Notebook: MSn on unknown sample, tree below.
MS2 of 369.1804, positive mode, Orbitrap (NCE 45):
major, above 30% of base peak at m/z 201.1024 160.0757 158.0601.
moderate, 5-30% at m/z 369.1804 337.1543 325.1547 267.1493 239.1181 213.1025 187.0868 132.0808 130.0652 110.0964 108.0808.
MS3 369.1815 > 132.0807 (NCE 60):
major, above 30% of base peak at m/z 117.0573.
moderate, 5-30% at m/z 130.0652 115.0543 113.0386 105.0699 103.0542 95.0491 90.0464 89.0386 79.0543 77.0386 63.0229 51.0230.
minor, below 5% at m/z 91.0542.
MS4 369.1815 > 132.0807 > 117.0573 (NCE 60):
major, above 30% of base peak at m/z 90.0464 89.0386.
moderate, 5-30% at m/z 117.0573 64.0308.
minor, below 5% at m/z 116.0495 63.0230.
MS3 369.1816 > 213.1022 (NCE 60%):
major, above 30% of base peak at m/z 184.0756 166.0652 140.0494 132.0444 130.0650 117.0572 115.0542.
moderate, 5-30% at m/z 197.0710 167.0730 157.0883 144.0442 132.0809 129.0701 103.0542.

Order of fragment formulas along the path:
C21H25N2O4+ -(C12H15NO4)-> C9H10N+ -(CH3)-> C8H7N+
C21H25N2O4+ -(C8H12O3)-> C13H13N2O+
Which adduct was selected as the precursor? [M+H]+
From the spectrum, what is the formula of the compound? C21H24N2O4
To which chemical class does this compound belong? Organoheterocyclic compounds > Indolizidines
Molecular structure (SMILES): COC(=O)C1=COC(C)C2CN3CCC4(C(=O)Nc5ccccc54)C3CC12
Identified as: Uncarine A
